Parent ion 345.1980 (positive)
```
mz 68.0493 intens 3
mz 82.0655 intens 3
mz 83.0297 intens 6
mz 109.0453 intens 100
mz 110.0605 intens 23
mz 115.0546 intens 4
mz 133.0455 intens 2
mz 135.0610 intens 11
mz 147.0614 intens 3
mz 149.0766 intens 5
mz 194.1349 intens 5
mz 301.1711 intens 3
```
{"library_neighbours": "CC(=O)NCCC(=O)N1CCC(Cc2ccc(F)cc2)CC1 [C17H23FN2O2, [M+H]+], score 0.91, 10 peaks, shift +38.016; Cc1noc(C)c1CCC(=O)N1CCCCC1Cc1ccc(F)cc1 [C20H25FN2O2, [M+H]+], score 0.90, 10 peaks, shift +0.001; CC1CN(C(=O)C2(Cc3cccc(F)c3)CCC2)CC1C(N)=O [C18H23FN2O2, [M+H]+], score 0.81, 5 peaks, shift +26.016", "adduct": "[M+H]+", "formula": "C20H25FN2O2", "fragments": "135.0610 C9H8F+; 110.0605 C6H8NO+; 109.0453 C7H6F+", "groups": "amide; benzene ring; piperidine; aryl fluoride", "smiles": "C(Cc1c(C)noc1C)C(=O)N1CCC(Cc2ccc(F)cc2)CC1", "instrument": "Bruker timsTOF Pro 2", "collision_energy": "60 eV", "ccs": "175.4"}
